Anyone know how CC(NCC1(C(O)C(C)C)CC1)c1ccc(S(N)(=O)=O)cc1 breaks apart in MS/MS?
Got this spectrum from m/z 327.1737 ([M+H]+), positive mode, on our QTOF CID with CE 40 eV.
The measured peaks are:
Ion m/z | Abundance | label
81.071 | 103 | C6H9+
103.055 | 259 | C8H7+
104.062 | 162 | C8H8+
105.070 | 151 | C8H9+
109.102 | 142 | C8H13+
120.082 | 999 | C8H10N+
121.065 | 449 | 
184.044 | 976 | C8H10NO2S+
Collision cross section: 180.2
